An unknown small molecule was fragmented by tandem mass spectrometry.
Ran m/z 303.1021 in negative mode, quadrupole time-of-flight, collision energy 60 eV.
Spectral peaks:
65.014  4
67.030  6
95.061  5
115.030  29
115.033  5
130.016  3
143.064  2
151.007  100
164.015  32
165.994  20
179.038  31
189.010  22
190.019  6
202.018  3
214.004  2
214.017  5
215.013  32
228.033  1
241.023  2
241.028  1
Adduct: [M-H]-
Precursor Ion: C15H16ClN4O-
Fragments: 215.013 C10H4ClN4-, 190.019 C9H5ClN3-, 179.038 C9H8ClN2-, 165.994 C7H3ClN2O-, 151.007 C7H4ClN2-, 115.030 C7H3N2-, 95.061 C5H7N2-, 67.030 C3H3N2-
Formula: C15H17ClN4O
Rdbe: 9
Smiles: c1c(C(=O)Nc2cc(Cl)ccc2NC2CC2)cnn1CC
